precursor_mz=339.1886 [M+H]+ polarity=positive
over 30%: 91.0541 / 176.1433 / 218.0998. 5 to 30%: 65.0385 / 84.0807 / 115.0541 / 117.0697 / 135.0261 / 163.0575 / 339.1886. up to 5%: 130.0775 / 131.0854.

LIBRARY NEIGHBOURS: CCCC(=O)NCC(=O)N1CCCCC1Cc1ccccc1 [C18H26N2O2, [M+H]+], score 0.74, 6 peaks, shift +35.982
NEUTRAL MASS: 338.1817
CANDIDATE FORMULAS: C21H26N2S (-1.0 ppm), C8H22F4N8O2 (+3.4 ppm), C23H27Cl (+3.5 ppm), C10H23FN8O4 (-3.9 ppm), C13H25ClF2N6 (+4.7 ppm); 16 CHNOPSFCl formulas within 5 ppm
FORMULA: C21H26N2S
FRAGMENTS: 218.0998 C13H16NS+, 176.1433 C12H18N+, 91.0541 C7H7+
SMILES: Cc1cc(C)cc(NC(=S)N2CCC(Cc3ccccc3)CC2)c1
INSTRUMENT: Orbitrap ID-X, MSn scans merged into one pseudo-MS2
COLLISION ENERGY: stepped or merged NCE 20/30/40/60
